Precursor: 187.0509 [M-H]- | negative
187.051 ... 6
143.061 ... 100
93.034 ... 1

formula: C10H8N2O2
fragments: 143.061 C9H7N2-
smiles: Cc1cc2nccnc2cc1C(=O)O
instrument: Orbitrap ID-X
collision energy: NCE 20%
